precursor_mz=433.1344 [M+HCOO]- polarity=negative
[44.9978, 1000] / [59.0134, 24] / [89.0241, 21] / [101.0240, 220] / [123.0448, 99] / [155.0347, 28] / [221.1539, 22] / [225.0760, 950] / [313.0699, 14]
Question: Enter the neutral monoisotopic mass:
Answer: 388.1369
Question: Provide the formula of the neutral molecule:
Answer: C17H24O10
Question: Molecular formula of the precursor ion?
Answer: C18H25O12-
Question: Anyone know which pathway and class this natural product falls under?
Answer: Terpenoids > Monoterpenoids
Question: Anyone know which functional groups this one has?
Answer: ester; ketone; alcohol; methoxy; glycoside
Question: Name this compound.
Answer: 7-Ketologanin
Question: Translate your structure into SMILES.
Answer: COC(=O)C1=COC(OC2OC(CO)C(O)C(O)C2O)C2C(C)C(=O)CC12
Question: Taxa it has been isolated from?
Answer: Lonicera caerulea, Lonicera tatarica
Question: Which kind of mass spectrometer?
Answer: Orbitrap ID-X
Question: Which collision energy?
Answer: NCE 30%
